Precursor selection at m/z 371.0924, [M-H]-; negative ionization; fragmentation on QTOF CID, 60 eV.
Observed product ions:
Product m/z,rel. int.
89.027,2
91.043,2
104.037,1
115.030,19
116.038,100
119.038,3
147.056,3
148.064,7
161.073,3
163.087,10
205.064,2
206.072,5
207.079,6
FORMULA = C16H16N6O3S
NAME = N,N-dimethyl-4-[3-(1H-1,2,3,4-tetrazol-1-yl)benzenesulfonamido]benzamide
SMILES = CN(C)C(=O)c1ccc(NS(=O)(=O)c2cccc(-n3cnnn3)c2)cc1
